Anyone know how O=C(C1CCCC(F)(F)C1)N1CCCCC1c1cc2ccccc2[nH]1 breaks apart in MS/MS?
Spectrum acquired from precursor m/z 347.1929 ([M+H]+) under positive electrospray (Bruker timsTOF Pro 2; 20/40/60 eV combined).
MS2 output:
Product m/z = 70.065,84.081,99.061,130.066,156.081,184.112,230.135,347.193
norm. int. = 26.2,100.0,26.6,15.3,13.9,92.6,44.7,21.7
assignment = C4H8N+,C5H10N+,C6H8F+,C9H8N+,C11H10N+,C13H14N+,C12H18F2NO+,C20H25F2N2O+
